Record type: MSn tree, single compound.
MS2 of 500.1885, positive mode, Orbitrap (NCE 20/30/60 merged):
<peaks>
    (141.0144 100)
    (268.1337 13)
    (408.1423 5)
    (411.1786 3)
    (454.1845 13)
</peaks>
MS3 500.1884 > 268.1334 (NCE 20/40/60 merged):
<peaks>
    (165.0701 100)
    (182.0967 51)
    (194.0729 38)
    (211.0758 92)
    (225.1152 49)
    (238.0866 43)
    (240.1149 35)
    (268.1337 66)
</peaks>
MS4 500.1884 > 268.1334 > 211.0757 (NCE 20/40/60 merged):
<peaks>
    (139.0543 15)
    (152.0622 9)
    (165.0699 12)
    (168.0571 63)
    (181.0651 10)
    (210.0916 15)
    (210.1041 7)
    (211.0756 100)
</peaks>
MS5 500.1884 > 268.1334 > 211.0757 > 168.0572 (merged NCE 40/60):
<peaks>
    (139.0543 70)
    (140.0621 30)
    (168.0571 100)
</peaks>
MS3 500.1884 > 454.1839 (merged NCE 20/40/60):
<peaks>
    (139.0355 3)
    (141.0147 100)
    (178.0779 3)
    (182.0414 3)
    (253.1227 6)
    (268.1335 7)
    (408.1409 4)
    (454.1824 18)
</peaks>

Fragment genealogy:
C27H28F2NO6+ -(C10H10F2O4)-> C17H18NO2+ -(C3H7N)-> C14H11O2+ -(C2H3O)-> C12H8O+
C27H28F2NO6+ -(CH2O2)-> C26H26F2NO4+
{"adduct": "[M+H]+", "formula": "C27H27F2NO6", "class": "Carboxylic acids and derivatives / Amino acids, peptides, and analogues", "smiles": "CCOCc1cc(OC)c(-c2ccc(CC(NC(=O)c3c(F)cccc3F)C(=O)O)cc2)c(OC)c1", "name": "Firategrast"}
